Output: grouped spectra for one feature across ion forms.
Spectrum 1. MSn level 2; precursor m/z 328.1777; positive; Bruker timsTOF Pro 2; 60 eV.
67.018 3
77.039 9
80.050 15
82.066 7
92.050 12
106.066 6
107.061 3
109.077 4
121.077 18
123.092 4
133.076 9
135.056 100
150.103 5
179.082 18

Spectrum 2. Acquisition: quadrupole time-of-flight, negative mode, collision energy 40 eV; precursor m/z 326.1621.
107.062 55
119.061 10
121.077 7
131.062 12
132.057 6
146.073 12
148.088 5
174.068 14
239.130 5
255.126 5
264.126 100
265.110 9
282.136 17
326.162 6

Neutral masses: 327.1704 from 328.1777 as [M+H]+, 327.1694 from 326.1621 as [M-H]-.
{"formula": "C17H21N5O2", "fragments": "from the [M-H]- precursor, 282.136 C15H16N5O-; 264.126 C15H14N5-; 174.068 C9H8N3O-; 146.073 C8H8N3-; 107.062 C6H7N2-", "smiles": "CC1Cc2c(C(=O)N3CCc4nc(C)ncc4C3)n[nH]c2C(C)O1"}
